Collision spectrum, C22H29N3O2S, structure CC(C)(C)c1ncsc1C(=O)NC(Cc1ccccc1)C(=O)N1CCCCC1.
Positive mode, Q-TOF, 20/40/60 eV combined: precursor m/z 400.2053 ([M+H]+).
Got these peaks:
mass: 86.0966 126.0381 127.0457 142.0693 287.1214 289.1188 315.1164 400.2059
Abundance: 13 5 14 28 100 7 7 51
CCS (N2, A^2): 200.7
